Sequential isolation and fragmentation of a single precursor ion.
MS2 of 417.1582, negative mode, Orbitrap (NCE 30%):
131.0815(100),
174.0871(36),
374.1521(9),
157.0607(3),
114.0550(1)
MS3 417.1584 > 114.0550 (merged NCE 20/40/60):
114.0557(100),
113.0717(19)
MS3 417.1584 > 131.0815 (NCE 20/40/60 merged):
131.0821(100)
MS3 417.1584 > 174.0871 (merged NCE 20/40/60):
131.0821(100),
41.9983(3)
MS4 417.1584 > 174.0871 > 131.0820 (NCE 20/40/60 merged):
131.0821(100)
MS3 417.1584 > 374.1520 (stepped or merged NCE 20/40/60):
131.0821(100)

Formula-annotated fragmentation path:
C20H25N4O4S- -(C14H13NOS)-> C6H12N3O3- -(CHNO)-> C5H11N2O2-
C20H25N4O4S- -(CHNO)-> C19H24N3O3S-
1. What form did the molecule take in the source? [M-H]-
2. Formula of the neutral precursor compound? C20H26N4O4S
3. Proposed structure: CC(C)c1ccc(-c2nc(CC(=O)NC(CCCNC(N)=O)C(=O)O)cs2)cc1
4. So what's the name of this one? (2R)-5-(carbamoylamino)-2-(2-{2-[4-(propan-2-yl)phenyl]-1,3-thiazol-4-yl}acetamido)pentanoic acid
